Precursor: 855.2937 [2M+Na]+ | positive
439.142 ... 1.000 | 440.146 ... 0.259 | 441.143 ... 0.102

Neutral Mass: 416.1518
Formula: C20H24N4O4S
Instrument: Bruker timsTOF Pro 2
Collision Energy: 60 eV
Ccs: 275.9
